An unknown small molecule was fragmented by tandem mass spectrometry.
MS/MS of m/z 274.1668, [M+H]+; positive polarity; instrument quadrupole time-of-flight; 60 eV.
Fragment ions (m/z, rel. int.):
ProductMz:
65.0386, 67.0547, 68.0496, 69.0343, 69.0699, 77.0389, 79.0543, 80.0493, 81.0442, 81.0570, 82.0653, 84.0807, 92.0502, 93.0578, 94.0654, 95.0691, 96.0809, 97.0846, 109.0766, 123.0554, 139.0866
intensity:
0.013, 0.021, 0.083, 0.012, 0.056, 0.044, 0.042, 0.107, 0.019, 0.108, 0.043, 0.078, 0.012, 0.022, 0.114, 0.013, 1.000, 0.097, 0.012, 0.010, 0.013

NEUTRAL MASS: 273.1590
PRECURSOR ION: C14H20N5O+
FRAGMENTS: 96.0809 C6H10N+, 94.0654 C6H8N+, 84.0807 C5H10N+, 81.0570 C5H7N+, 80.0493 C5H6N+, 77.0389 C6H5+, 69.0699 C5H9+, 68.0496 C4H6N+
FORMULA: C14H19N5O
RDBE: 8
GROUPS: tertiary amine; pyrrolidine; pyrazole
SMILES: c1cnn(CC2CCCN2Cc2noc(C3CC3)n2)c1
